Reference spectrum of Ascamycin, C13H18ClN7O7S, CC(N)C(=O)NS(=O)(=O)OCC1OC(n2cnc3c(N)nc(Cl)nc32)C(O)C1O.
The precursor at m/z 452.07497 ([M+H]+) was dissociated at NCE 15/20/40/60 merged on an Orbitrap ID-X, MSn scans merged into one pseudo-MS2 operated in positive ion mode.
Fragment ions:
mz	RA	Annotation
55.02901	4	C2H3N2+
68.02420	6
80.02419	17
92.02421	5
97.02828	5	C5H5O2+
107.03510	27
134.04599	82	C5H4N5+
152.05659	5
170.02277	100	C5H5ClN5+
284.05468	3
302.06543	2	C10H13ClN5O4+
452.07454	4	C13H19ClN7O7S+
